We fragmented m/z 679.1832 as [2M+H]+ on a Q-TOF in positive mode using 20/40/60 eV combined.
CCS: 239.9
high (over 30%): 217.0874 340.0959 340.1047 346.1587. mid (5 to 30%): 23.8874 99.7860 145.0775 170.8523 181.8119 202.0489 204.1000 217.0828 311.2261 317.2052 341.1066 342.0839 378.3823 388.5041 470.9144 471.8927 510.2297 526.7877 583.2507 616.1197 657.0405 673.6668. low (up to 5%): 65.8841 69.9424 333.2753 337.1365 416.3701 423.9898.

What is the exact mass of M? 339.0889. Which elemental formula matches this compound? C14H17N3O5S. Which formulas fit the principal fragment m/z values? 340.0959 C14H18N3O5S+, 145.0775 C9H9N2+. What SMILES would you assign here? COCCS(=O)(=O)Nc1ccc(-c2nn(C)cc2C(=O)O)cc1.
